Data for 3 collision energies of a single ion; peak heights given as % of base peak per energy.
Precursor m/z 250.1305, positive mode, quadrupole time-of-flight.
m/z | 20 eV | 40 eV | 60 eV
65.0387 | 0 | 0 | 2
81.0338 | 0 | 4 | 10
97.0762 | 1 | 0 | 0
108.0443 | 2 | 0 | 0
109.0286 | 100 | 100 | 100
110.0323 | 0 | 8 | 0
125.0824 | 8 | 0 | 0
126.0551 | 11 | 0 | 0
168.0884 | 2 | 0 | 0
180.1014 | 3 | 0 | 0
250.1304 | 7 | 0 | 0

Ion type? [M+H]+. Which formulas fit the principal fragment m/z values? 126.0551 C6H8NO2+; 109.0286 C6H5O2+. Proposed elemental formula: C11H15N5O2. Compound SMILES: CCCC(NC(=O)c1occc1C)c1nnn[nH]1.
